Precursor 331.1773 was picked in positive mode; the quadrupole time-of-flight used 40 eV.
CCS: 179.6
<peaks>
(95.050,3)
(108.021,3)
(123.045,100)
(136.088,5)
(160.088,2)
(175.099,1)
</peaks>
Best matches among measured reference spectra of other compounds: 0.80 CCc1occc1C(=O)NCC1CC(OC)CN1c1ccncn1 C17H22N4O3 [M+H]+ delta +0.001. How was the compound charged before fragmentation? [M+H]+. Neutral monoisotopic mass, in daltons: 330.1692. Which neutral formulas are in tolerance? C14H29ClF2N2S (-2.4 ppm), C17H22N4O3 (+2.5 ppm), C15H19FN8 (-5.0 ppm), C17H25ClF2N2 (+7.8 ppm); 39 CHNOPSFCl formulas within 10 ppm. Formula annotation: C17H22N4O3. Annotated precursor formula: C17H23N4O3+. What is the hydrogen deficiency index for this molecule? 9. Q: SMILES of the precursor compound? CCc1occc1C(=O)N1CC(OC)CC1c1nc(C2CC2)n[nH]1.
